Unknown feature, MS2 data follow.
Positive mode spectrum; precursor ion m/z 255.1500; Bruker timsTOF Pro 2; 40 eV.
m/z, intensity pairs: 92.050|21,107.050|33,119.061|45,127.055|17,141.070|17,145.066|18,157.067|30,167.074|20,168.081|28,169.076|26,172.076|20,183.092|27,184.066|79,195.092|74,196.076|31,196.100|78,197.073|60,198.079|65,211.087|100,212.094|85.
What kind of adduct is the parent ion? [M+H]+. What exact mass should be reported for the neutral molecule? 254.1419. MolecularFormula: C16H18N2O. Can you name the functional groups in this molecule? benzene ring. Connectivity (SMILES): c1cncc(C(C)=Cc2ccc(OC(C)C)cc2)n1.
